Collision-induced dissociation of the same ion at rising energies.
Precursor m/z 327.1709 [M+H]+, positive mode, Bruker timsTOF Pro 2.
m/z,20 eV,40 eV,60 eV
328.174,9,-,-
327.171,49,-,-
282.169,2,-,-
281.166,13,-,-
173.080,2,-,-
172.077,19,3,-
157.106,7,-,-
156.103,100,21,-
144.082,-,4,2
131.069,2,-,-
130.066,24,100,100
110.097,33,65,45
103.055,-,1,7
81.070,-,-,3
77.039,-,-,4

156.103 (C8H14NO2+) dominates at low energy and 130.066 (C9H8N+) at high energy.
{"formula": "C19H22N2O3", "smiles": "O=C(O)C1C2CCCC2CN1C(=O)CCc1ccc2[nH]ccc2c1"}
